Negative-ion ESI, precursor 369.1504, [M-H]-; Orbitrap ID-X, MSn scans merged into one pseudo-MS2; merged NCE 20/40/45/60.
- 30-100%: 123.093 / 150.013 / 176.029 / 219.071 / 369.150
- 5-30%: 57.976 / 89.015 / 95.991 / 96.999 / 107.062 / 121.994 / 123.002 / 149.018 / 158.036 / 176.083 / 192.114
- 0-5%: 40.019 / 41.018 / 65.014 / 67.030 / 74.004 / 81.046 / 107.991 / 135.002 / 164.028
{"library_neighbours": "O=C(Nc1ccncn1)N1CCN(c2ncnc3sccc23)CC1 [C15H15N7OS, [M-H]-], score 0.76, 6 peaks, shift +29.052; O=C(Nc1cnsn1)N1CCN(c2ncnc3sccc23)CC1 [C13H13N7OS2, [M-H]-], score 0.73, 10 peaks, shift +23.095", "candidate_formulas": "C18H22N6OS (+0.3 ppm), C14H24F6O4 (-0.5 ppm), C22H23FO4 (-1.0 ppm), C16H31ClO5S (-1.1 ppm), C13H22F4N6S (+3.8 ppm); 44 CHNOPSFCl formulas within 5 ppm", "formula": "C18H22N6OS", "precursor_ion": "C18H21N6OS-", "fragments": "219.071 C10H11N4S-, 176.083 C9H10N3O-, 176.029 C8H6N3S-, 158.036 C8H4N3O-, 150.013 C6H4N3S-, 149.018 C7H5N2S-, 123.093 C7H11N2-, 107.062 C6H7N2-", "smiles": "CC(C)(C)c1[nH]ncc1C(=O)N1CCN(c2ncnc3sccc23)CC1"}
